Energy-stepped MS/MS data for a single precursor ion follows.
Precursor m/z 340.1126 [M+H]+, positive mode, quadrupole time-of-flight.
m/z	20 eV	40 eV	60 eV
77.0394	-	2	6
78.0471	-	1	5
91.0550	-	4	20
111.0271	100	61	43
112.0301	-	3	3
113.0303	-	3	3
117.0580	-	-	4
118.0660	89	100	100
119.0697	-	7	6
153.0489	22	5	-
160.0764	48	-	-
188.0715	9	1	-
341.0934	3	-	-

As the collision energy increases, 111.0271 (C6H7S+) gives way to 118.0660 (C8H8N+) as the dominant ion.
Assign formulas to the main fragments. 160.0764 C10H10NO+, 153.0489 C7H9N2S+, 118.0660 C8H8N+, 111.0271 C6H7S+, 91.0550 C7H7+. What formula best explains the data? C18H17N3O2S. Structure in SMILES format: CC(=O)N1c2ccccc2CC1c1nc(Cc2ccc(C)s2)no1.
